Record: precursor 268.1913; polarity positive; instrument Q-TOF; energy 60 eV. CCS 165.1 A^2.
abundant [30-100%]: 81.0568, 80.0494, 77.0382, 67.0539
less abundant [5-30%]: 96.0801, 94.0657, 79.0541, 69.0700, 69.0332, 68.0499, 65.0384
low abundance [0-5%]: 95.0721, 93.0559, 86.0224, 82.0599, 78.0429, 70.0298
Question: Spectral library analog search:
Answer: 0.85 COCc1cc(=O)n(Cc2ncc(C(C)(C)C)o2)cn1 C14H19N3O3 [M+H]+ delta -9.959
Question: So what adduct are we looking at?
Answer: [M+H]+
Question: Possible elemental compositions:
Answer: C15H25NO3 (+2.2 ppm), C13H27F2NS (+3.0 ppm), C10H26ClN5O (+5.4 ppm), C13H22FN5 (-7.1 ppm), C8H22FN7O2 (+7.9 ppm); 8 CHNOPSFCl formulas within 10 ppm
Question: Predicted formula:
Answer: C15H25NO3
Question: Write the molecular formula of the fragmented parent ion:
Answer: C15H26NO3+
Question: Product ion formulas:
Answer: 96.0801 C6H10N+, 81.0568 C5H7N+, 80.0494 C5H6N+, 77.0382 C6H5+, 67.0539 C5H7+
Question: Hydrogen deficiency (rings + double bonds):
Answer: 4
Question: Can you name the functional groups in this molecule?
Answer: amide; alcohol
Question: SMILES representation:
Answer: CCC(OC1CCCC1)C(=O)N1CC(O)(C2CC2)C1
Question: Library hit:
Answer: 2-(cyclopentyloxy)-1-(3-cyclopropyl-3-hydroxyazetidin-1-yl)butan-1-one
